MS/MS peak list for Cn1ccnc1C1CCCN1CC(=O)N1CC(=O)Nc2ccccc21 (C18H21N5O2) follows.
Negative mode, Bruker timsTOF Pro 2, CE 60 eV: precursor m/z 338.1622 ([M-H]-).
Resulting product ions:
major: 117.046 145.040
moderate: 102.035 129.045 132.032 133.040 147.056
minor: 159.055
CCS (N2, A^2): 177.6
